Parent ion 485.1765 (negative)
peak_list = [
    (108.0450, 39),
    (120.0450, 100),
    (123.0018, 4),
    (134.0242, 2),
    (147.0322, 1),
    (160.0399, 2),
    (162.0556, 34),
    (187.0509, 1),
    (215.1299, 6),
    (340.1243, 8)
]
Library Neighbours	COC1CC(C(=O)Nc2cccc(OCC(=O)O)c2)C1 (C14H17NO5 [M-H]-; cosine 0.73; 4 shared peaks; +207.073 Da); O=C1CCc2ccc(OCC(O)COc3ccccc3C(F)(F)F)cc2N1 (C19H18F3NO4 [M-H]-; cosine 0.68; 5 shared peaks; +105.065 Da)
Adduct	[M-H]-
Formula	C26H26N6O2S
Fragments	340.1243 C17H18N5OS-; 162.0556 C9H8NO2-; 123.0018 C5H3N2S-; 120.0450 C7H6NO-; 108.0450 C6H6NO-
Rdbe	17
Groups	amide, tertiary amine, aniline nitrogen, benzene ring, piperazine, thiophene, pyrimidine
Name	Olmutinib
Smiles	C=CC(=O)Nc1cccc(Oc2nc(Nc3ccc(N4CCN(C)CC4)cc3)nc3ccsc23)c1
Instrument	Orbitrap ID-X
Collision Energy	NCE 60
